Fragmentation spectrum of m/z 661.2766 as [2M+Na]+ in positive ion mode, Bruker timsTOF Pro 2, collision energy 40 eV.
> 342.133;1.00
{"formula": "C18H17N5O", "precursor_ion": "C36H34N10NaO2+"}
